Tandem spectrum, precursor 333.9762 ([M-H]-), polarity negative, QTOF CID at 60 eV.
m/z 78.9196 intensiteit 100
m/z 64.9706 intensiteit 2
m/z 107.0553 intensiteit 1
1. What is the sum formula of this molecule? C11H14BrNO4S
2. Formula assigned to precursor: C11H13BrNO4S-
3. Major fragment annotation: 78.9196 Br-
4. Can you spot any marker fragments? 78.9196 = bromide
5. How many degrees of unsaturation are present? 5
6. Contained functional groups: carboxylic acid; sulfonamide; benzene ring; aryl bromide
7. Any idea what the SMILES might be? Cc1cccc(S(=O)(=O)N(C)CCC(=O)O)c1Br
